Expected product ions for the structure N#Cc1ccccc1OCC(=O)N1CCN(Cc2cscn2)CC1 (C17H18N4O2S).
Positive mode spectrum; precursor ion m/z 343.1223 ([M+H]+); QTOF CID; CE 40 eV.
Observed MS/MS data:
above 30% of base peak: 98.0063 [C4H4NS+]
5-30%: 289.1092,203.0819 [C11H11N2O2+],184.0906 [C8H14N3S+],145.0401 [C8H5N2O+],127.0327 [C5H7N2S+],126.0793 [C6H10N2O+],84.0682 [C4H8N2+],70.9948
below 5%: 258.1234 [C14H16N3O2+],246.1234 [C13H16N3O2+],141.0481 [C6H9N2S+],140.0405 [C6H8N2S+],132.0442 [C8H6NO+],100.0022,85.0520
